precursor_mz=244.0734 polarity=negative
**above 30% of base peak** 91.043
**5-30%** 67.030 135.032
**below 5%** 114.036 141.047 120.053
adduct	[M-H]-
neutral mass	245.0800
formula	C12H11N3O3
smiles	COC(=O)c1cccc(NC(=O)c2cc[nH]n2)c1
instrument	Bruker timsTOF Pro 2
collision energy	60 eV
ccs	156.7
